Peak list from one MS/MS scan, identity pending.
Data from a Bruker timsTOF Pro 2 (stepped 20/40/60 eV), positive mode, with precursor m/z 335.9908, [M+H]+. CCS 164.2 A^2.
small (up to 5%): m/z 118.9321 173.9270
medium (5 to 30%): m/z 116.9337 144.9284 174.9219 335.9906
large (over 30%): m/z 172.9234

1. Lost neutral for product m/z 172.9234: C6H13NO2S
2. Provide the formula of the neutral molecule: C11H14BrNO4S
3. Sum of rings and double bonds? 5
4. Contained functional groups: amide, sulfone, furan, aryl bromide
5. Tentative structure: CC1CCN(C(=O)c2coc(Br)c2)CCS1(=O)=O
6. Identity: 4-(5-bromofuran-3-carbonyl)-7-methyl-1lambda6,4-thiazepane-1,1-dione
